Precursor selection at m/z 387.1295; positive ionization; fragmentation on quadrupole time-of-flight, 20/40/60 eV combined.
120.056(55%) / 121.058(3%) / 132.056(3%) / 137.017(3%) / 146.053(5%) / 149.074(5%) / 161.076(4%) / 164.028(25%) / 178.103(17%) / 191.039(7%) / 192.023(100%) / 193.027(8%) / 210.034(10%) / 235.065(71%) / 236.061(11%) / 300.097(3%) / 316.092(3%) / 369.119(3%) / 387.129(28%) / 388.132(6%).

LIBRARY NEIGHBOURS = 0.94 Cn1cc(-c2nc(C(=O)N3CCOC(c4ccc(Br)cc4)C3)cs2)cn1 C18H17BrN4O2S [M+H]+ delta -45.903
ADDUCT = [M+H]+
FORMULA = C19H19FN4O2S
FRAGMENTS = 235.065 C10H11N4OS+; 178.103 C11H13FN+; 164.028 C7H6N3S+
SMILES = Fc1ccc(C2CN(C(=O)c3csc(-c4cnn(C)c4)n3)CCO2)cc1C
NAME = 2-(4-fluoro-3-methylphenyl)-4-[2-(1-methyl-1H-pyrazol-4-yl)-1,3-thiazole-4-carbonyl]morpholine
